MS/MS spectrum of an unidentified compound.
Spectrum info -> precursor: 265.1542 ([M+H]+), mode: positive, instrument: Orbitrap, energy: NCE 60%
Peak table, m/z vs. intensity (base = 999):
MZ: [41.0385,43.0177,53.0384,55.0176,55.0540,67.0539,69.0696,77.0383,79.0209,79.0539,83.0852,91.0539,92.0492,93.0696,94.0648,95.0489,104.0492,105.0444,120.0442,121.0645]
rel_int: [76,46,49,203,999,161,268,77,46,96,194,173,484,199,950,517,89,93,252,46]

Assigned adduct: [M+H]+. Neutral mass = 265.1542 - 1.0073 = 264.1469 Da.
Mass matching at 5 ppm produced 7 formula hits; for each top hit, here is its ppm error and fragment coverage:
C14H20N2O3 -1.8 ppm, 99%
C8H21N6O2P +2.1 ppm, 75%
C7H17FN8O2 +4.1 ppm, 76%
C7H20N8OS -4.4 ppm, 76%
Fragment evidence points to C14H20N2O3; deviation -1.8 ppm, 6 rings plus double bonds.
Top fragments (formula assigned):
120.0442 C7H6NO+, loss of C7H15NO2
95.0489 C6H7O+, loss of C8H14N2O2
94.0648 C6H8N+, loss of C8H13NO3
92.0492 C6H6N+, loss of C8H15NO3
69.0696 C5H9+, loss of C9H12N2O3
55.0540 C4H7+, loss of C10H14N2O3
55.0176 C3H3O+, loss of C11H18N2O2
Assign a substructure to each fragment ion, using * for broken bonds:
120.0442 *C(=O)Nc1ccccc1
94.0648 *Nc1ccccc1
92.0492 *Nc1ccccc1
Identified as Vorinostat (C14H20N2O3); SMILES: O=C(CCCCCCC(=O)Nc1ccccc1)NO
Chemotaxonomic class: Benzenoids > Benzene and substituted derivatives
Detected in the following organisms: Humicola fuscoatra
